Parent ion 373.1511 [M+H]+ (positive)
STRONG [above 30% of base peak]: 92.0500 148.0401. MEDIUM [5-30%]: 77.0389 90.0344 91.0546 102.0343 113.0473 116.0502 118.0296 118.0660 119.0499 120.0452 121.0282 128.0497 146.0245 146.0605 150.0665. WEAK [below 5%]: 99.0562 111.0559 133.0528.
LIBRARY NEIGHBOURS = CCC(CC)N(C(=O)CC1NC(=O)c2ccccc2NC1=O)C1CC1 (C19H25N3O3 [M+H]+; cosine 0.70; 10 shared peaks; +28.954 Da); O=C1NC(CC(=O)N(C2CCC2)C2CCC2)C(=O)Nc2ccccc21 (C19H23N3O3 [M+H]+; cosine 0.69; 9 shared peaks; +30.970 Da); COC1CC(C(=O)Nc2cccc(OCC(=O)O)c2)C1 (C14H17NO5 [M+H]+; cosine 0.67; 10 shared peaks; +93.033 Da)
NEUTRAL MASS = 372.1434
CANDIDATE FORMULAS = C15H29FO5S2 (-0.6 ppm), C18H20N4O5 (+1.2 ppm), C13H21ClF4N6 (-3.8 ppm), C10H25ClN8O3S (-5.5 ppm), C10H21FN6O8 (+9.0 ppm); 101 CHNOPSFCl formulas within 10 ppm
FORMULA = C18H20N4O5
SMILES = N(C)(CC(=O)Nc1cc(C)on1)C(=O)COc1ccc(C#N)cc1OCC
INSTRUMENT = Bruker timsTOF Pro 2
COLLISION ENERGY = 60 eV
CCS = 176.5
